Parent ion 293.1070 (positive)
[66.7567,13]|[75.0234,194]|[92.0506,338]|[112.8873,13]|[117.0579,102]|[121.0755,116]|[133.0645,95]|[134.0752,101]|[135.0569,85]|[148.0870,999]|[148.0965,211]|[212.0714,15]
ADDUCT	[M+H]+
FORMULA	C13H16N4O2S
PRECURSOR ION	C13H17N4O2S+
FRAGMENTS	148.0870 C8H10N3+; 121.0755 C7H9N2+; 117.0579 C8H7N+; 92.0506 C6H6N+
GROUPS	nitrile, sulfonamide, pyridine
SMILES	CN1CCN(S(=O)(=O)CC2(C#N)CC2)c2cnccc21
INSTRUMENT	Bruker timsTOF Pro 2
COLLISION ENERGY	60 eV
CCS	234.4
